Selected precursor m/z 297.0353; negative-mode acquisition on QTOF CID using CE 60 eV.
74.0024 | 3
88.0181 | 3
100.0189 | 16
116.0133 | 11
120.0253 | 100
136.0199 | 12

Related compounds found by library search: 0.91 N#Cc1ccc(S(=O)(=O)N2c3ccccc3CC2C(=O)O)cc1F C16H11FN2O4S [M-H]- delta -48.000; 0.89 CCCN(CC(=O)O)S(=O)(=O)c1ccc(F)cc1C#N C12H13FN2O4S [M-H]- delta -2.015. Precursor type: [M-H]-. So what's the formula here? C12H11FN2O4S. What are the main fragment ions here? 120.0253 C7H3FN-; 100.0189 C7H2N-. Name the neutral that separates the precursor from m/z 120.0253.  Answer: C5H7NO4S. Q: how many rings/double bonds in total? 8. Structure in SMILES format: c1ccc(F)c(C#N)c1S(=O)(=O)N(CC=C)CC(=O)O.
